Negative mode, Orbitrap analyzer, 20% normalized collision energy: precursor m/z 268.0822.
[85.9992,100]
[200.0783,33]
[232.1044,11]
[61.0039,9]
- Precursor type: [M+Cl]-
- MolecularFormula: C7H15N5O4
- Major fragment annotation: 232.1044 C7H14N5O4-; 200.0783 C6H10N5O3-; 85.9992 CN3O2-; 61.0039 HN2O2-
- Can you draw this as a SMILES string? COC(=O)C(N)CCCN=C(N)N[N+](=O)[O-]
